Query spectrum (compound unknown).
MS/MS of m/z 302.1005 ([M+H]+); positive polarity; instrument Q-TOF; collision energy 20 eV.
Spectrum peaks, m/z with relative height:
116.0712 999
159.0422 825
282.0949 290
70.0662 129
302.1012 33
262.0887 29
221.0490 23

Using [M+H]+, the arithmetic 302.1005 - 1.0073 gives 301.0932 Da for M.
Of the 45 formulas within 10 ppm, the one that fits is C14H14F3NO3 (+2.1 ppm, RDBE 7).
Sub-formulas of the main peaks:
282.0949 C14H14F2NO3+, loss of hydrogen fluoride (FH)
159.0422 C8H6F3+, loss of C6H9NO3
116.0712 C5H10NO2+, loss of C9H5F3O
70.0662 C4H8N+, loss of C10H7F3O3
Putative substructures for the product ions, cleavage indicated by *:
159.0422 *Cc1ccccc1C(F)(F)F
116.0712 *N(CC(=O)O)C1CC1
70.0662 *CN(*)C1CC1
Spectrum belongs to 2-{N-cyclopropyl-2-[2-(trifluoromethyl)phenyl]acetamido}acetic acid (C14H14F3NO3); structure given as O=C(O)CN(C(=O)Cc1ccccc1C(F)(F)F)C1CC1.
